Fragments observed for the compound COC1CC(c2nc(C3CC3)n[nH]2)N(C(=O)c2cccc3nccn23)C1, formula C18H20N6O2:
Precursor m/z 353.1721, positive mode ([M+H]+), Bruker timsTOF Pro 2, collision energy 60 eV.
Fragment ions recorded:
|#|m/e|RelativeIntensity|annotation|
|:-:|:-:|:-:|:-:|
|1|78.0344|0.10|C5H4N+|
|2|90.0347|0.06||
|3|92.0375|0.03|C5H4N2+|
|4|100.0402|0.04|C4H6NO2+|
|5|108.0570|0.03|C5H6N3+|
|6|117.0453|0.75|C7H5N2+|
|7|118.0533|1.00|C7H6N2+|
|8|131.0615|0.04|C8H7N2+|
|9|132.0688|0.10|C8H8N2+|
|10|136.0876|0.13|C7H10N3+|
|11|143.0608|0.03|C9H7N2+|
|12|145.0405|0.25|C8H5N2O+|
|13|146.0717|0.04|C8H8N3+|
|14|147.0557|0.06|C8H7N2O+|
|15|158.0724|0.03|C9H8N3+|
|16|159.0558|0.06|C9H7N2O+|
|17|160.0632|0.09||
|18|174.0663|0.04|C9H8N3O+|
|19|175.0981|0.04|C9H11N4+|
|20|186.0669|0.06|C10H8N3O+|
CCS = 182.7
